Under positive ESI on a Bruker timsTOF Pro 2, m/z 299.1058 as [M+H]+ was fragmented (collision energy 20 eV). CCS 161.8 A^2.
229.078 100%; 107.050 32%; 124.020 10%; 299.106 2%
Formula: C14H11FN6O
Fragments: 229.078 C13H10FN2O+, 124.020 C6H3FNO+
Smiles: O=C(Nc1ccc(Cc2nnn[nH]2)cc1)c1ccncc1F
